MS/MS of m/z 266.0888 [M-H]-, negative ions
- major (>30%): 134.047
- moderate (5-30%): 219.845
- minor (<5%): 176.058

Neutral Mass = 267.0968
Formula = C10H13N5O4
Class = Nucleosides, nucleotides, and analogues > Purine nucleosides
Np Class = Carbohydrates / Nucleosides
Groups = alcohol; imidazole; pyrimidine
Smiles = n1(C2OC(CO)C(O)C2O)cnc2c(N)ncnc21
Instrument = Orbitrap ID-X
Collision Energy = NCE 30
